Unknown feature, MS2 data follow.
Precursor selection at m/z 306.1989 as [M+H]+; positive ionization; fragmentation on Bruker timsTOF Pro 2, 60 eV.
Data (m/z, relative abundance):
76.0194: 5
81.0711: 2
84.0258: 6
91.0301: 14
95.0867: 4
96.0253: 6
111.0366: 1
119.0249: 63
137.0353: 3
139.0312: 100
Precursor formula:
C17H25FN3O+
Base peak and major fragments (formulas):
139.0312 C6H4FN2O+, 119.0249 C6H3N2O+, 96.0253 C5H3FN+
Identify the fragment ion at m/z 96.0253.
C5H3FN+
Neutral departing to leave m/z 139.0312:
C11H21N
Composition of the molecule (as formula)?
C17H24FN3O
Proposed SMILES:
N1(C(=O)Nc2ccc(F)nc2)CCC(C)C2(CCCCC2)C1
Name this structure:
N-(6-fluoropyridin-3-yl)-5-methyl-2-azaspiro[5.5]undecane-2-carboxamide
